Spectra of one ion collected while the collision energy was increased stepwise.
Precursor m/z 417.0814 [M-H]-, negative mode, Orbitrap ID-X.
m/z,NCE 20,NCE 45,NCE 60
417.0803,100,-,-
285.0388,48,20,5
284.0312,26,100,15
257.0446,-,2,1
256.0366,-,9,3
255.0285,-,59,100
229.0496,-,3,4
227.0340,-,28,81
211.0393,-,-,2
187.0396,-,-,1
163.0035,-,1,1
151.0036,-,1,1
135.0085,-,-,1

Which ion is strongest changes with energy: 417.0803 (C20H17O10-) at the low end, 255.0285 (C14H7O5-) at the high end.
{"fragments": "285.0388 C15H9O6-, 284.0312 C15H8O6-, 255.0285 C14H7O5-", "formula": "C20H18O10", "smiles": "O=c1c(OC2OCC(O)C(O)C2O)c(-c2ccc(O)cc2)oc2cc(O)cc(O)c12"}
